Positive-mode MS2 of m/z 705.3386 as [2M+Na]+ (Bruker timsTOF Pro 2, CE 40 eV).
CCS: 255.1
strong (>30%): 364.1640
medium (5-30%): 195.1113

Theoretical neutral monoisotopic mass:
341.1739
Top-ranked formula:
C19H23N3O3
For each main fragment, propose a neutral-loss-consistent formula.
364.1640 C19H23N3NaO3+; 195.1113 C8H16N2NaO2+
In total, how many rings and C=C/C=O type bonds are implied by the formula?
10
Notes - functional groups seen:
amide, alcohol, benzene ring, piperidine
Identify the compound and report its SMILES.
CNC(=O)CC1(O)CCCN(C(=O)c2ccc(-c3ccccc3)[nH]2)C1
